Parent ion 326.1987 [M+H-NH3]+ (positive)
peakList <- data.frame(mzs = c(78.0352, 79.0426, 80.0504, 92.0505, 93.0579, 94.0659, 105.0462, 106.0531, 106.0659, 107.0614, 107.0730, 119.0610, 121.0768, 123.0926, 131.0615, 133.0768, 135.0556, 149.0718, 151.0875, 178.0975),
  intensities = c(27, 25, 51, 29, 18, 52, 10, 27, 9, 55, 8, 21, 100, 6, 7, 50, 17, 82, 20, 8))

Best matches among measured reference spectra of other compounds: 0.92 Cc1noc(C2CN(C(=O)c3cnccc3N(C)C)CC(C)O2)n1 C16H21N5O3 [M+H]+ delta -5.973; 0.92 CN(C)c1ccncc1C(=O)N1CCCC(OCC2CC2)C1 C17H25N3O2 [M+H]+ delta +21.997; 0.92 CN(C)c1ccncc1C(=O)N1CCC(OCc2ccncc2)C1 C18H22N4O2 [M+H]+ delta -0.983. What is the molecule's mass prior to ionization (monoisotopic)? 342.2168. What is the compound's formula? C18H26N6O. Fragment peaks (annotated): 149.0718 C8H9N2O+; 133.0768 C8H9N2+; 121.0768 C7H9N2+; 107.0614 C6H7N2+; 94.0659 C6H8N+; 92.0505 C6H6N+; 80.0504 C5H6N+; 78.0352 C5H4N+. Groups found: amide, tertiary amine, pyridine, piperidine, pyrazole. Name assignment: 4-[methyl({[(2R,3S)-1-methyl-2-(1-methyl-1H-pyrazol-5-yl)piperidin-3-yl]methyl})amino]pyridine-2-carboxamide. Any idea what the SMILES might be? CN(CC1CCCN(C)C1c1ccnn1C)c1ccnc(C(N)=O)c1. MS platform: Bruker timsTOF Pro 2. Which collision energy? 60 eV. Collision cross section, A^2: 184.5.
